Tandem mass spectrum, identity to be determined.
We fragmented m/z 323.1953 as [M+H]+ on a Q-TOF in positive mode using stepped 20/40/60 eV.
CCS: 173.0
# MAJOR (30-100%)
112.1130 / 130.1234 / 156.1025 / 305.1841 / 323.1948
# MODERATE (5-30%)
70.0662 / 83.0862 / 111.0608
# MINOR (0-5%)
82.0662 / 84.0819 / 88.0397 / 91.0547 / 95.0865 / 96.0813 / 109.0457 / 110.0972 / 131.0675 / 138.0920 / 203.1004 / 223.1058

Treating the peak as [M+H]+ leaves a neutral of 323.1953 - 1.0073 = 322.1880 Da.
There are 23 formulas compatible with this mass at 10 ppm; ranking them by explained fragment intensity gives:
C10H23FN8O3 +1.0 ppm, 97%
C15H25F3N2O2 +3.8 ppm, 97%
C13H22N8O2 +4.5 ppm, 97%
Fragment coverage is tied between C15H25F3N2O2 and C13H22N8O2; the assignment is C15H25F3N2O2 (+3.8 ppm, RDBE 3).
Here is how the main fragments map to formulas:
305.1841 C15H24F3N2O+, loss of water (H2O)
156.1025 C8H14NO2+, loss of C7H12F3N
130.1234 C7H16NO+, loss of C8H10F3NO
112.1130 C7H14N+, loss of C8H12F3NO2
111.0608 C7H8F+, loss of C8H18F2N2O2
83.0862 C6H11+, loss of C9H15F3N2O2
70.0662 C4H8N+, loss of C11H18F3NO2
Give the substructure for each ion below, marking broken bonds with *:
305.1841 *C(C)C1CCN(C(=O)NC(C2CCCC2)C(F)(F)F)CC1
156.1025 *C(=O)N1CCC(C(C)O)CC1
130.1234 *N1CCC(C(C)O)CC1
112.1130 *C(C)C1CCN(*)CC1
Answer: C15H25F3N2O2, CC(O)C1CCN(C(=O)NC(C2CCCC2)C(F)(F)F)CC1
